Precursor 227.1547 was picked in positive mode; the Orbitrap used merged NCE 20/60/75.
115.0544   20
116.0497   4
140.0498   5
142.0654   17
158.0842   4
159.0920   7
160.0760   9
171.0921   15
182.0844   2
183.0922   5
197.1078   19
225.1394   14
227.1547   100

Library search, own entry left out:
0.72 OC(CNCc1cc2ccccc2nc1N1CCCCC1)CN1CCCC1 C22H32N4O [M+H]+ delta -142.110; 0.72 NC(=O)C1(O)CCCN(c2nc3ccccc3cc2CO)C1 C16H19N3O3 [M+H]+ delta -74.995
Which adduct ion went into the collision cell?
[M+H]+
Calculate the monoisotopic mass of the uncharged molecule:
226.1470
Possible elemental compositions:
C15H18N2 (+1.9 ppm), C12H19FN2O (-3.2 ppm), C5H16F2N8 (+3.6 ppm)
Best-fit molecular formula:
C15H18N2
Formula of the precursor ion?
C15H19N2+
From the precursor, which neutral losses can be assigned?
C5H11N (piperidine) to 142.0654
What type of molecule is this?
Aminoquinolines and derivatives
Proposed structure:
Cc1cc(N2CCCCC2)nc2ccccc12
